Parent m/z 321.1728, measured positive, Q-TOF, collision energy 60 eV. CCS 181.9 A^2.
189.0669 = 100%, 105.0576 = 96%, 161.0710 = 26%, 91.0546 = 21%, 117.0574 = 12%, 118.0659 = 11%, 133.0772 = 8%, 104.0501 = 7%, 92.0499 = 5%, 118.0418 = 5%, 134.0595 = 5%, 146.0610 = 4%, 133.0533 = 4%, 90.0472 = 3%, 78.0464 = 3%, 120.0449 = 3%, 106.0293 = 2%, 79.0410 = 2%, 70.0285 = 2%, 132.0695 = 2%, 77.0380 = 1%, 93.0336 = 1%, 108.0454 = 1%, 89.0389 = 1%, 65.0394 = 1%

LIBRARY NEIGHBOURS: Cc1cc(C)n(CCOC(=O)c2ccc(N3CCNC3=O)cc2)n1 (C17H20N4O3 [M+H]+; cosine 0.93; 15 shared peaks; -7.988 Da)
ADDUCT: [M+H]+
NEUTRAL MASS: 320.1649
FORMULA: C16H21FN4O2
FRAGMENTS: 189.0669 C10H9N2O2+; 161.0710 C9H9N2O+; 118.0659 C5H9FNO+
SMILES: CNCC1CC(F)CN1C(=O)c1ccc(N2CCNC2=O)cc1
